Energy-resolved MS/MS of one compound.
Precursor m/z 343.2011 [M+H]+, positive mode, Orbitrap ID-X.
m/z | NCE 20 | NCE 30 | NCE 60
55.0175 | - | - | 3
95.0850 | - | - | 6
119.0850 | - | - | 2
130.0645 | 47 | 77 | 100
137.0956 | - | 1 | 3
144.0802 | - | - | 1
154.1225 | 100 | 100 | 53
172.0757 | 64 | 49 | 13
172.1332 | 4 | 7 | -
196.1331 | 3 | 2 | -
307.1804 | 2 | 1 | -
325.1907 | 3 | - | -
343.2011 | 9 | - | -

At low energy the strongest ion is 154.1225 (C9H16NO+), but at high energy 130.0645 (C9H8N+) outgrows it.
{"fragments": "172.0757 C11H10NO+; 154.1225 C9H16NO+; 130.0645 C9H8N+", "formula": "C20H26N2O3", "class": "Organic acids and derivatives > Carboxylic acids and derivatives > Amino acids, peptides, and analogues", "smiles": "O=C(O)CC1(CNC(=O)CCc2c[nH]c3ccccc23)CCCCC1"}
